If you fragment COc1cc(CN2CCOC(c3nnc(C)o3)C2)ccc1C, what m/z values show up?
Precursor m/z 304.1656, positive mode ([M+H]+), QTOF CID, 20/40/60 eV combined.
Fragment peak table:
Small peaks (<5%): 304.166 [C16H22N3O3+],92.062 [C7H8+],79.055 [C6H7+]
Mid-size peaks (5-30%): 120.058 [C6H6N3+],105.071 [C8H9+],103.055 [C8H7+],91.055 [C7H7+],77.039 [C6H5+]
Big peaks (>30%): 135.082 [C9H11O+]
